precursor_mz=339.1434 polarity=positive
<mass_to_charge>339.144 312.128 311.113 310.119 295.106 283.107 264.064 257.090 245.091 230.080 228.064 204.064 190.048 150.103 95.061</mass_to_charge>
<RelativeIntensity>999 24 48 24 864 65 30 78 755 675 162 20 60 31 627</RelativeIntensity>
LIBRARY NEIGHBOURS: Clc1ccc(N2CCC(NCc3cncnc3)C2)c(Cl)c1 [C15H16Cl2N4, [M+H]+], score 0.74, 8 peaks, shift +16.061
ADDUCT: [M+H]+
NEUTRAL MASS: 338.1354
FORMULA: C16H17F3N4O
FRAGMENTS: 257.090 C12H12F3N2O+, 245.091 C11H12F3N2O+, 230.080 C11H11F3NO+, 228.064 C11H9F3NO+, 190.048 C8H7F3NO+
GROUPS: secondary amine, aniline nitrogen, benzene ring, pyrrolidine, pyrimidine, trifluoromethyl
SMILES: FC(F)(F)Oc1cccc(N2CCC(NCc3cncnc3)C2)c1
INSTRUMENT: Bruker timsTOF Pro 2
COLLISION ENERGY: 20 eV
CCS: 164.6
